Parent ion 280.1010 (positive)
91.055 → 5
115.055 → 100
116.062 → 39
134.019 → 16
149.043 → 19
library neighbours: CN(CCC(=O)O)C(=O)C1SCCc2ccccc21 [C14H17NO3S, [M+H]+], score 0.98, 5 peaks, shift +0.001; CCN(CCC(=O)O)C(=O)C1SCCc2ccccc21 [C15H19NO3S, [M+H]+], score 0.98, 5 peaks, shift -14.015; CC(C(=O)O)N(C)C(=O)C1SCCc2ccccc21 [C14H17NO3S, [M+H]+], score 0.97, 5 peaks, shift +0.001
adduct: [M+H]+
neutral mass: 279.0929
formula: C14H17NO3S
fragments: 149.043 C9H9S+; 116.062 C9H8+; 115.055 C9H7+
smiles: O=C(O)CCCNC(=O)C1SCCc2ccccc21
name: 4-[(3,4-dihydro-1H-2-benzothiopyran-1-yl)formamido]butanoic acid
instrument: Bruker timsTOF Pro 2
collision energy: 60 eV
ccs: 158.8
